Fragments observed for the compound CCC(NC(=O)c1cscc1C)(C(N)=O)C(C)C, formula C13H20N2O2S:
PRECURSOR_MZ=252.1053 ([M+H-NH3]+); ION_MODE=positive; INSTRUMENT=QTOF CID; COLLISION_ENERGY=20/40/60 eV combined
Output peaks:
+++, over 30%: 125.0062 [C6H5OS+]
++, 5 to 30%: 97.0111 [C5H5S+] 224.1111 [C12H18NOS+]
+, up to 5%: 127.0039
CCS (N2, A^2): 153.2
